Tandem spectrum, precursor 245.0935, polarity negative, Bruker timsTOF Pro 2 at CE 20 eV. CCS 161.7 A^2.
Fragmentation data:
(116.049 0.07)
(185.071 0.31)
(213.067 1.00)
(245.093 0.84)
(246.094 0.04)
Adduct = [M-H]-
Formula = C13H14N2O3
Fragments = 213.067 C12H9N2O2-; 185.071 C11H9N2O-; 116.049 C8H6N-
Groups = ester; amide; methoxy; benzene ring; indole
Smiles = c1cc2[nH]ccc2cc1C(=O)NC(C)C(=O)OC
Name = methyl (2R)-2-[(1H-indol-5-yl)formamido]propanoate
